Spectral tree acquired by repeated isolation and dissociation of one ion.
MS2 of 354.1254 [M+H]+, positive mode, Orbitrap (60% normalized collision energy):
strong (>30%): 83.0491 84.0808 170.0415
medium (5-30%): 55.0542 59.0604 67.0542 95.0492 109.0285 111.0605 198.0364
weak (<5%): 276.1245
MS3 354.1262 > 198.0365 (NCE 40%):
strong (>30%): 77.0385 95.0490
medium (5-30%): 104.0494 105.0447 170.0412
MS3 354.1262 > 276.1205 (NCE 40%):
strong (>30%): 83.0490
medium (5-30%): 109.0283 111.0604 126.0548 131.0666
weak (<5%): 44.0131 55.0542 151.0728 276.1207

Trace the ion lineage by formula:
C16H18F2N3O4+ -(C7H12N2O2)-> C9H6F2NO2+
FORMULA	C16H17F2N3O4
SMILES	NC(=O)C1(NC(=O)CN2C(=O)C(F)(F)Oc3ccccc32)CCCC1
